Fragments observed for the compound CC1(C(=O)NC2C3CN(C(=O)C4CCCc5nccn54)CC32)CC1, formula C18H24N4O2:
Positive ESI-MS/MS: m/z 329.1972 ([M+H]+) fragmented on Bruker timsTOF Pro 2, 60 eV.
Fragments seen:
#m/e|intensity|label
81.0461|0.06|C4H5N2+
95.0613|0.02|C5H7N2+
106.0536|0.05|C6H6N2+
107.0612|0.07|C6H7N2+
119.0613|0.06|C7H7N2+
121.0769|1.00|C7H9N2+
122.0844|0.49|C7H10N2+
149.0718|0.05|C8H9N2O+
178.0985|0.19|C9H12N3O+
218.1293|0.03|C12H16N3O+
CCS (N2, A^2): 187.9
